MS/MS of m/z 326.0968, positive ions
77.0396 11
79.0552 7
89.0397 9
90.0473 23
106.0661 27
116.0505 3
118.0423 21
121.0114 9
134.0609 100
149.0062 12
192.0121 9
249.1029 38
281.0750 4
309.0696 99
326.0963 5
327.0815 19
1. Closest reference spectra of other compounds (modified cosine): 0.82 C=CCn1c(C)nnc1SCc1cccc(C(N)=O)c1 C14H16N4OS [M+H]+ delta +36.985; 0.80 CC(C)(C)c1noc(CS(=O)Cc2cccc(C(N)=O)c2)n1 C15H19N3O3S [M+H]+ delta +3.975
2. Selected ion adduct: [M+H]+
3. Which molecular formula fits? C17H15N3O2S
4. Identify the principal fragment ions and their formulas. 309.0696 C17H13N2O2S+; 149.0062 C8H5OS+; 134.0609 C8H8NO+; 121.0114 C7H5S+; 106.0661 C7H8N+; 90.0473 C7H6+; 89.0397 C7H5+; 77.0396 C6H5+
5. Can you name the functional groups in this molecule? amide; thioether; benzene ring
6. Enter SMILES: NC(=O)c1cccc(CSc2nnc(Cc3ccccc3)o2)c1
7. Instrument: Bruker timsTOF Pro 2
8. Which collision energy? stepped 20/40/60 eV
9. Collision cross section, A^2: 170.1
